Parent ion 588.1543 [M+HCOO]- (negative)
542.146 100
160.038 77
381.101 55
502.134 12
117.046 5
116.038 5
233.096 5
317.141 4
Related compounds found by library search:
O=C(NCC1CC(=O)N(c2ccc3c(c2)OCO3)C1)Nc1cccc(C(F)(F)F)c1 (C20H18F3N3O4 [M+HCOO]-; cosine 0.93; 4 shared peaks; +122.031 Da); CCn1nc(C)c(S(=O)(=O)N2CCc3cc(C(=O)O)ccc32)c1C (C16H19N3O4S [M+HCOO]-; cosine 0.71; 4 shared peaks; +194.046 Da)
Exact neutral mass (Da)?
543.1552
Write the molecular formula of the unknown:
C26H24F3N5O3S
What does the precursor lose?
CH2O2 (formic acid from the adduct) to 542.146
rdbe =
16
Top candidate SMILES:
NS(=O)(=O)c1ccc(-n2nc(CCCNC(=O)Nc3ccc(C(F)(F)F)cc3)cc2-c2ccccc2)cc1
Which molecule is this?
PTUPB
MS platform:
Orbitrap ID-X
Which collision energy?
NCE 15/20/60 merged
